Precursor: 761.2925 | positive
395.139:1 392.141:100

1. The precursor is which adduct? [2M+Na]+
2. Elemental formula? C20H23N3O2S
3. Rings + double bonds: 11
4. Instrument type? Bruker timsTOF Pro 2
5. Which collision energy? 60 eV
6. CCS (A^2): 270.8
